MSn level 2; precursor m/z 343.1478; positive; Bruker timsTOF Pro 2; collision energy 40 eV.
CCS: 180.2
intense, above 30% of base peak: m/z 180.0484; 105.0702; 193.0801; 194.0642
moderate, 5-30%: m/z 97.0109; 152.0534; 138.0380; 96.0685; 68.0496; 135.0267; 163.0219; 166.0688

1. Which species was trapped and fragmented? [M+H]+
2. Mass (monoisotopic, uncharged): 342.1402
3. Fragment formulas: 193.0801 C10H13N2S+, 180.0484 C9H10NOS+, 105.0702 C8H9+
4. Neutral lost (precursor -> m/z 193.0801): C9H10O2
5. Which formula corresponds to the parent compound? C19H22N2O2S
6. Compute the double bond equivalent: 10
7. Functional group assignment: amide; lactam; benzene ring; thiophene
8. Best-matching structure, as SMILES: CC(C(=O)NC1CCC(=O)N(C)C1c1cccs1)c1ccccc1
9. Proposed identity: N-[1-methyl-6-oxo-2-(thiophen-2-yl)piperidin-3-yl]-2-phenylpropanamide
